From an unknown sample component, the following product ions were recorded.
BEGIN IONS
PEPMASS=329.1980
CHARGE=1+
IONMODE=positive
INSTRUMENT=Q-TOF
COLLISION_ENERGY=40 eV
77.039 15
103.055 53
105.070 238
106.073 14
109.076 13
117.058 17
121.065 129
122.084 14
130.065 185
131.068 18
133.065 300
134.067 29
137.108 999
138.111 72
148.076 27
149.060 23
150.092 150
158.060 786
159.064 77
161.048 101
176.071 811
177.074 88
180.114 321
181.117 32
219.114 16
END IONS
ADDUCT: [M+H]+
NEUTRAL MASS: 328.1899
PRECURSOR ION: C18H25N4O2+
FRAGMENTS: 180.114 C9H14N3O+, 176.071 C10H10NO2+, 158.060 C10H8NO+, 150.092 C9H12NO+, 137.108 C8H13N2+, 133.065 C9H9O+, 130.065 C9H8N+, 105.070 C8H9+
FORMULA: C18H24N4O2
RDBE: 9
GROUPS: phenol, urea, benzene ring, pyrazole
SMILES: Cc1nn(C)c(C)c1CCNC(=O)N1CCc2ccc(O)cc2C1
